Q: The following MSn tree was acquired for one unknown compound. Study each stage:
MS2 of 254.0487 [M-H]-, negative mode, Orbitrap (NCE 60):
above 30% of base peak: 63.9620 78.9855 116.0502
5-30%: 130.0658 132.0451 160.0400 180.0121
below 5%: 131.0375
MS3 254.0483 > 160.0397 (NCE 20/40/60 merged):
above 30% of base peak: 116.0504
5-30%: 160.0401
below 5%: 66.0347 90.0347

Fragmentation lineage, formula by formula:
C11H12NO4S- -(C2H6O2S)-> C9H6NO2-
Q: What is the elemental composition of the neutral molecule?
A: C11H13NO4S
Q: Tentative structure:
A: CC1Cc2cc(C(=O)O)ccc2N1S(C)(=O)=O
